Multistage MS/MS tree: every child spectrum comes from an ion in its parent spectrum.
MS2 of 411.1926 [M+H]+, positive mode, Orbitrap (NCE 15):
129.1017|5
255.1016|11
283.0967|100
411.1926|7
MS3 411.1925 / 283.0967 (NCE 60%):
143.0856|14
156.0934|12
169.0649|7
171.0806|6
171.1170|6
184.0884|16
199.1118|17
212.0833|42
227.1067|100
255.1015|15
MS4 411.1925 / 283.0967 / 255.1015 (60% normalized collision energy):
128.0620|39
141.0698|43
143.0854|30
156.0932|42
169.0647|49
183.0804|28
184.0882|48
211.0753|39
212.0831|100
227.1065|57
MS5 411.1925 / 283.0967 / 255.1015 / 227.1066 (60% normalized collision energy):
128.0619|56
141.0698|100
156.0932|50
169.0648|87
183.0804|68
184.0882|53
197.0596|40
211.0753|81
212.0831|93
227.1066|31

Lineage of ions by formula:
C23H27N2O5+, minus C6H12N2O gives C17H15O4+, minus CO gives C16H15O3+, minus CO gives C15H15O2+
State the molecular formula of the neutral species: C23H26N2O5
What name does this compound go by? 1-[(2,3,5,9-tetramethyl-7-oxo-7H-furo[3,2-g]chromen-6-yl)acetyl]piperidine-4-carboxamide
Suggested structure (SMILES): C1CC(C(N)=O)CCN1C(=O)Cc1c(C)c2cc3c(C)c(C)oc3c(C)c2oc1=O
